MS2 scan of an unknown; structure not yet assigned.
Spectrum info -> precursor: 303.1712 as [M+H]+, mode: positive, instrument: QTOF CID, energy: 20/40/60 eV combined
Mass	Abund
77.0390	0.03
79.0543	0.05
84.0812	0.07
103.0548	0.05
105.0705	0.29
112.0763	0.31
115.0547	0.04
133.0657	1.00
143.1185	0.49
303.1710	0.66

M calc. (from [M+H]+): 303.1712 - 1.0073 = 302.1639 Da
Mass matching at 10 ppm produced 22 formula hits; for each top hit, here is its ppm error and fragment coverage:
C10H22N8OS +0.6 ppm, 98%
C17H22N2O3 +2.9 ppm, 100%
C11H23N6O2P +6.3 ppm, 98%
In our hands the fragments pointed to C17H22N2O3: +2.9 ppm, RDBE 8.
Candidate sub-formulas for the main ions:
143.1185 C7H15N2O+, loss of C10H8O2
133.0657 C9H9O+, loss of C8H14N2O2
112.0763 C6H10NO+, loss of C11H13NO2
105.0705 C8H9+, loss of C9H14N2O3
84.0812 C5H10N+, loss of C12H13NO3; tetrahydropyridinium (piperidine type)
Each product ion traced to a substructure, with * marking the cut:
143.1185 *N1CCC(C(=O)NC)CC1
133.0657 *C1CCc2cccc(O)c21
84.0812 *C1CCN(*)CC1
Hit: 1-(7-hydroxy-2,3-dihydro-1H-indene-1-carbonyl)-N-methylpiperidine-4-carboxamide, C17H22N2O3, CNC(=O)C1CCN(C(=O)C2CCc3cccc(O)c32)CC1
